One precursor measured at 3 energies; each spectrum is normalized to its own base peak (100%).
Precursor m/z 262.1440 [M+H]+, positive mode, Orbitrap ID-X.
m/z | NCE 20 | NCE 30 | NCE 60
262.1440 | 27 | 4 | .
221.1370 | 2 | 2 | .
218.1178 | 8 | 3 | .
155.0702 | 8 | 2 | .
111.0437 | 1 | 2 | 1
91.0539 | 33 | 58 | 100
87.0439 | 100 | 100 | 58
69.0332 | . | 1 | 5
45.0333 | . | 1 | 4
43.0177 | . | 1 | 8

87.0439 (C4H7O2+) is most intense at low collision energy but is overtaken by 91.0539 (C7H7+) at high collision energy.
1. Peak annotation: 91.0539 C7H7+, 87.0439 C4H7O2+
2. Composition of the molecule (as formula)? C15H19NO3
3. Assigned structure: C1(C(=O)NCc2ccccc2)(C2(C)OCCO2)CC1
